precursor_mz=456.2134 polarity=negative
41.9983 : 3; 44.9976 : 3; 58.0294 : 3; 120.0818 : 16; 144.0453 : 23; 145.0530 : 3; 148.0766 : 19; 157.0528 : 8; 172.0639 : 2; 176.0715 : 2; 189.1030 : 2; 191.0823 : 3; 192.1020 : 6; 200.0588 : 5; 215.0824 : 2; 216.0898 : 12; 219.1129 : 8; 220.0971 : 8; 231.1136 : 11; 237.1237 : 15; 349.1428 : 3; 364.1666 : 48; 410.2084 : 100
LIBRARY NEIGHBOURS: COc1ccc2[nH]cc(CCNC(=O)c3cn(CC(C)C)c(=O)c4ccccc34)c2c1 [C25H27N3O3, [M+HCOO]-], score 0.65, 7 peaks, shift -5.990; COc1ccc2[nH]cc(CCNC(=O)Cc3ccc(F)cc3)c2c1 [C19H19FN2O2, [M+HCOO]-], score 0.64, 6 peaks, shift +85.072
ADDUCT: [M+HCOO]-
CANDIDATE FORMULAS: C21H31F2N3OS (-1.0 ppm), C23H29N3O4 (-1.5 ppm), C24H30FN3S (+1.8 ppm), C23H32ClF2NO (+2.8 ppm), C16H35ClN5O3P (-3.4 ppm); 37 CHNOPSFCl formulas within 5 ppm
FORMULA: C23H29N3O4
CLASS: Organoheterocyclic compounds > Indoles and derivatives
NAME: ETHYL 5-(2-{[2-(5-METHOXY-1H-INDOL-3-YL)ETHYL]CARBAMOYL}ETHYL)-2,4-DIMETHYL-1H-PYRROLE-3-CARBOXYLATE
SMILES: CCOC(=O)c1c(C)[nH]c(CCC(=O)NCCc2c[nH]c3ccc(OC)cc23)c1C
INSTRUMENT: Orbitrap ID-X, MSn scans merged into one pseudo-MS2
COLLISION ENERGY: merged NCE 15/20/40/60
